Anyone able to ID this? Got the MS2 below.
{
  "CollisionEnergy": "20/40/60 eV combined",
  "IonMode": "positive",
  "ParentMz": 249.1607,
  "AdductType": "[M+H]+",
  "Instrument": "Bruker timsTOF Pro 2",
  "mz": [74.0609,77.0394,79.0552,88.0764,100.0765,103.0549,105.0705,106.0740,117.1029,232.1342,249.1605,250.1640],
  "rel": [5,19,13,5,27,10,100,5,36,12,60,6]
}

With [M+H]+ as the ion type, we get M = 249.1607 - 1.0073 = 248.1534.
Candidates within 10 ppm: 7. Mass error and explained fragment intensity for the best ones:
C11H21FN2O3 -0.8 ppm, 33%
C14H20N2O2 +3.8 ppm, 97%
C11H24N2O2S -9.8 ppm, 33%
The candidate C14H20N2O2 wins on explained fragment intensity; error +3.8 ppm, RDBE 6.
Peak-by-peak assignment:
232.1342 C14H18NO2+, loss of ammonia (H3N)
117.1029 C5H13N2O+, loss of C9H8O
105.0705 C8H9+, loss of C6H12N2O2
103.0549 C8H7+, loss of C6H14N2O2
100.0765 C5H10NO+, loss of C9H11NO; methylene-morpholinium
79.0552 C6H7+, loss of C8H14N2O2
77.0394 C6H5+, loss of C8H16N2O2; phenyl
Pieces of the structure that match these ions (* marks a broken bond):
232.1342 *CC1CN(C(=O)Cc2cccc(C)c2)CCO1
117.1029 *N1CCOC(CN)C1
105.0705 *Cc1cccc(C)c1
103.0549 *Cc1cccc(C)c1
The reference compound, Cc1cccc(CC(=O)N2CCOC(CN)C2)c1, has the formula C14H20N2O2.
